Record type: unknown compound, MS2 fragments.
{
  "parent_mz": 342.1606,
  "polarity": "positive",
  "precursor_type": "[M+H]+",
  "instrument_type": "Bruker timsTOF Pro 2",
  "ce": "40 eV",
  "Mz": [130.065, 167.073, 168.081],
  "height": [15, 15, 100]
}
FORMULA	C22H19N3O
SMILES	O=C(Cc1c[nH]c2ccccc12)NC(c1ccccc1)c1ccccn1
